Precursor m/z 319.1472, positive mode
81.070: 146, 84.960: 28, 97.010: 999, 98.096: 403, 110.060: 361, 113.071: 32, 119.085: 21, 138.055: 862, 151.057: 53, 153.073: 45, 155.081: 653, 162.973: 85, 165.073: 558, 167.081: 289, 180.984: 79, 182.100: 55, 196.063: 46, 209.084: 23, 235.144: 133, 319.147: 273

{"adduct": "[M+H]+", "neutral_mass": "318.1402", "formula": "C17H22N2O2S", "fragments": "167.081 C8H11N2O2+, 165.073 C10H13S+, 155.081 C7H11N2O2+, 138.055 C7H8NO2+, 110.060 C6H8NO+, 98.096 C6H12N+, 97.010 C5H5S+, 81.070 C6H9+", "groups": "amide; thiophene", "smiles": "Cc1noc(C)c1CC(=O)NCC1(c2cccs2)CCCC1", "instrument": "Orbitrap ID-X", "collision_energy": "NCE 30"}
